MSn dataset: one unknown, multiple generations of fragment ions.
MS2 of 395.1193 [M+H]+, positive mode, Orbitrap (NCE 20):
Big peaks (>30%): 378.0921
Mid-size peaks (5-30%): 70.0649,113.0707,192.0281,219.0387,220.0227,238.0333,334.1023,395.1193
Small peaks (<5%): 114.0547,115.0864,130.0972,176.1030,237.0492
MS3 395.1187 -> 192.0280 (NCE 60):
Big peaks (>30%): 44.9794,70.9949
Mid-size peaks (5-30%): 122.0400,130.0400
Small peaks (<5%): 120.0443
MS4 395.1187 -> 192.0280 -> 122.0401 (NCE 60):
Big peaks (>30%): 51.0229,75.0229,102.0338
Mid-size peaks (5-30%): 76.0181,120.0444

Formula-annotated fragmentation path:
C17H20FN4O4S+ -(C7H13N3O4)-> C10H7FNS+
1. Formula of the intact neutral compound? C17H19FN4O4S
2. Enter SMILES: NC(=O)NCCCC(NC(=O)Cc1csc(-c2ccccc2F)n1)C(=O)O
